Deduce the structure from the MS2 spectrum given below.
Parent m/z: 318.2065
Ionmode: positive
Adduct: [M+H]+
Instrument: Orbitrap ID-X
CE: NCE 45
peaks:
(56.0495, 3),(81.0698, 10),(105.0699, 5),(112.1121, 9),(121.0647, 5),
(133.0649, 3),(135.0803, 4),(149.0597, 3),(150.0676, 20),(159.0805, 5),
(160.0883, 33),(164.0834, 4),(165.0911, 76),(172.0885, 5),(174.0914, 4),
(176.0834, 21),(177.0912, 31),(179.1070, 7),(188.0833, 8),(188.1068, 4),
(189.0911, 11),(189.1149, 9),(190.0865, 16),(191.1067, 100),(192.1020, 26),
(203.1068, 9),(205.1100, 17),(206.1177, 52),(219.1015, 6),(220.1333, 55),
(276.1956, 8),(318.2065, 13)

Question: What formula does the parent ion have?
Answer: C19H28NO3+
Question: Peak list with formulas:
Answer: 220.1333 C13H18NO2+, 191.1067 C12H15O2+, 165.0911 C10H13O2+
Question: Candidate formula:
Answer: C19H27NO3
Question: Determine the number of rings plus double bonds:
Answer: 7
Question: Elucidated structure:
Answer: COc1cc2c(cc1OC)C1CC(=O)C(CC(C)C)CN1CC2
Question: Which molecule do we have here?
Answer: Tetrabenazine
